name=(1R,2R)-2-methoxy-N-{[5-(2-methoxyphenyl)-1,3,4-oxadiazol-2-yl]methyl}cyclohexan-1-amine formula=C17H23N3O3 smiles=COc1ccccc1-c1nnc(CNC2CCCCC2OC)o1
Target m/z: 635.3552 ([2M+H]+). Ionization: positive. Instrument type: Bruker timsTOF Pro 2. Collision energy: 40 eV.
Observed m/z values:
81.0703   8 | 110.0968   6 | 113.0966   5 | 142.1232   100 | 177.0669   32 | 286.1541   4 | 318.1827   34
CCS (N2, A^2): 245.7
